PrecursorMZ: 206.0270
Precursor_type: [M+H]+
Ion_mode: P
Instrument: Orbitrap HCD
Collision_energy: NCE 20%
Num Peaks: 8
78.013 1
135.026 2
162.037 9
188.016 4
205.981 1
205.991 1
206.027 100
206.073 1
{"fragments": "188.016 C10H6NOS+, 162.037 C9H8NS+", "formula": "C10H7NO2S", "groups": "carboxylic acid; benzene ring; thiazole", "name": "3-(1,3-thiazol-4-yl)benzoic acid", "smiles": "O=C(O)c1cccc(-c2cscn2)c1"}
